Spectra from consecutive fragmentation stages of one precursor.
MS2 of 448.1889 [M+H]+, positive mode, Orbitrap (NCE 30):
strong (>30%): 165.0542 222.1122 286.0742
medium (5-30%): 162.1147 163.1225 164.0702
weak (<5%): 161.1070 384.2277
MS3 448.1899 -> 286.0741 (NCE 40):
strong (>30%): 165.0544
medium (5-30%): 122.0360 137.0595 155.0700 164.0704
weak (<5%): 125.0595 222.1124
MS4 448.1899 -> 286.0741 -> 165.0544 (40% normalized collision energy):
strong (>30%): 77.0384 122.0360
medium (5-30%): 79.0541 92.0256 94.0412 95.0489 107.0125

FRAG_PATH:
C22H30N3O5S+ -(C10H14N2)-> C12H16NO5S+ -(C3H7NO2S)-> C9H9O3+
1. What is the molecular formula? C22H29N3O5S
2. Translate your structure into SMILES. C(=O)(NCCCS(=O)(=O)N1CCN(c2ccccc2)CC1)c1cc(OC)cc(OC)c1
